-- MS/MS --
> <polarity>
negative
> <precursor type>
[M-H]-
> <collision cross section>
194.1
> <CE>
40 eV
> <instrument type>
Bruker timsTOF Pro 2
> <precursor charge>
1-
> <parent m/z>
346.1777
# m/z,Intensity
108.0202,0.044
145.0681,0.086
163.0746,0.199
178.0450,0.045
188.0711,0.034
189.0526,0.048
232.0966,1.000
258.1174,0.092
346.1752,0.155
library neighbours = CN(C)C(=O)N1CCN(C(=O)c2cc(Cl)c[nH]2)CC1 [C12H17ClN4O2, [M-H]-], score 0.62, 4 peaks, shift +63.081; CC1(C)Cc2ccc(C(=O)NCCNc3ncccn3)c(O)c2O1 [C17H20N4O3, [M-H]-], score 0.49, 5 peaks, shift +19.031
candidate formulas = C9H27FN7O4P (+1.0 ppm), C18H25N3O4 (+1.4 ppm), C15H26FN3O5 (-1.9 ppm), C18H25F4NO (-6.5 ppm), C21H27ClFN (+9.7 ppm); 35 CHNOPSFCl formulas within 10 ppm
formula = C18H25N3O4
fragments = 258.1174 C15H16NO3-; 145.0681 C10H9O-
groups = amide, phenol, urea, benzene ring, piperazine
smiles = CN(C)C(=O)N1CCN(C(=O)c2ccc3c(c2O)OC(C)(C)C3)CC1
